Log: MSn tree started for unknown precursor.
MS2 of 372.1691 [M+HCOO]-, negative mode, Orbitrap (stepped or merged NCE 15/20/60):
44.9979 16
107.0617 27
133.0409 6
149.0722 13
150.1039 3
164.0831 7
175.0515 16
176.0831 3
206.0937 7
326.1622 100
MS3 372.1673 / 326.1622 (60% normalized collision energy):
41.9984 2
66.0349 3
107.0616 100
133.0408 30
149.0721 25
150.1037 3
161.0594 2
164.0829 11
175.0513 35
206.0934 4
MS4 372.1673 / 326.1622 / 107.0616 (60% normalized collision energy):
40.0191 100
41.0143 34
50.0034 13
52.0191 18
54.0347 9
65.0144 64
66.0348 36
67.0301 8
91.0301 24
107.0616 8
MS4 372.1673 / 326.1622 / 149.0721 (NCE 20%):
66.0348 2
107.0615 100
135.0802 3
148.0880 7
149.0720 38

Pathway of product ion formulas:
C18H22N5O4-, minus CH2O2 gives C17H20N5O2-, minus C11H13N3O2 gives C6H7N2-
C18H22N5O4-, minus CH2O2 gives C17H20N5O2-, minus C9H11N3O gives C8H9N2O-
{"formula": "C17H21N5O2", "smiles": "c12[nH]ncc1CN(CC(=O)Nc1cccc(NC(C)=O)c1)CC2C"}
